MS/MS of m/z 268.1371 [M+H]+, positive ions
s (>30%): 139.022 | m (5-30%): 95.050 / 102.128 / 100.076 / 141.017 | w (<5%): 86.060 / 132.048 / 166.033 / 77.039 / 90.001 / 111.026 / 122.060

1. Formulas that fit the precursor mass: C14H21NO2S (+2.0 ppm), C11H22FNO3S (-2.3 ppm), C11H20ClF2N3 (-5.8 ppm), C11H19F2NO4 (+6.0 ppm); 10 CHNOPSFCl formulas within 10 ppm
2. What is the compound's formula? C14H21NO2S
3. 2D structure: CC(C)N(C(=O)CSc1ccc(O)cc1)C(C)C
4. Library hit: 2-[(4-hydroxyphenyl)sulfanyl]-N,N-bis(propan-2-yl)acetamide
5. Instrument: Bruker timsTOF Pro 2
6. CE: 40 eV
7. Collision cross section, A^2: 160.8
